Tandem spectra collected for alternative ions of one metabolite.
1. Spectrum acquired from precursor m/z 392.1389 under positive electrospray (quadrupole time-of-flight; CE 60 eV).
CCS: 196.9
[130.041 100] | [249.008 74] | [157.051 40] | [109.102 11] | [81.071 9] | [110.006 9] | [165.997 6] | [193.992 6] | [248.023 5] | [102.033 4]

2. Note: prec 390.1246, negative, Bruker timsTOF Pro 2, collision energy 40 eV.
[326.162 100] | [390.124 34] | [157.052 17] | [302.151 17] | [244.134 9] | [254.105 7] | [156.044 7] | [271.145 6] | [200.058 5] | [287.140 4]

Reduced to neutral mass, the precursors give 391.1316 from 392.1389 as [M+H]+; 391.1319 from 390.1246 as [M-H]-.
Formula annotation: C17H21N5O4S. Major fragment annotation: from the [M-H]- precursor, 326.162 C17H20N5O2-; 254.105 C13H12N5O-; 244.134 C15H18NO2-; 200.058 C9H6N5O-; 157.052 C8H5N4-. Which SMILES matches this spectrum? CC1(C)CC(NC(=O)c2ccc3c(c2)S(=O)(=O)Nc2ncnn2-3)C(C)(C)O1.
